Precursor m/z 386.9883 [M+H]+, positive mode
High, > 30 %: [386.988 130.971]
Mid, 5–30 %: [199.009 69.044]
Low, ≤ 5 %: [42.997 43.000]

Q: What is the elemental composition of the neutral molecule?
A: C16H13Cl3N2OS
Q: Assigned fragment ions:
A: 130.971 C5H4ClS+; 69.044 C3H5N2+
Q: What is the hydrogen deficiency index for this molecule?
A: 10
Q: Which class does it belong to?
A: Benzenoids > Benzene and substituted derivatives > Benzylethers
Q: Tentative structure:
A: Clc1ccc(C(Cn2ccnc2)OCc2ccsc2Cl)c(Cl)c1
Q: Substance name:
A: Tioconazole
Q: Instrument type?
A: Orbitrap ID-X
Q: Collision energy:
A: NCE 20
